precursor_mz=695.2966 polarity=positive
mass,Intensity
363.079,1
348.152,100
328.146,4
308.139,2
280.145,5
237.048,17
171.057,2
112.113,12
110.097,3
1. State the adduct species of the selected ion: [2M+H]+
2. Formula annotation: C18H19F2N3O2
3. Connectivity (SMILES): O=C(c1c[nH]nc1-c1cccc(OC(F)F)c1)N1CCCC2(CC2)C1
4. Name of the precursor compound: 5-{3-[3-(difluoromethoxy)phenyl]-1H-pyrazole-4-carbonyl}-5-azaspiro[2.5]octane
5. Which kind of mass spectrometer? Bruker timsTOF Pro 2
6. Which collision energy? 20/40/60 eV combined
7. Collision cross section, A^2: 247.0
